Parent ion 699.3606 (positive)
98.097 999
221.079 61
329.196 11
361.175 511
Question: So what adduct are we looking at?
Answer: [2M+Na]+
Question: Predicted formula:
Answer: C18H22N6O
Question: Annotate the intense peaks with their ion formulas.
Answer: 361.175 C18H22N6NaO+; 98.097 C6H12N+
Question: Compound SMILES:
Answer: C(c1nc(-c2ccc(-n3nc(C)cc3C)nc2)no1)N1CCCC1C
Question: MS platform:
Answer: Bruker timsTOF Pro 2
Question: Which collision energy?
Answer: 60 eV
Question: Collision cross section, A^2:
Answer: 269.0
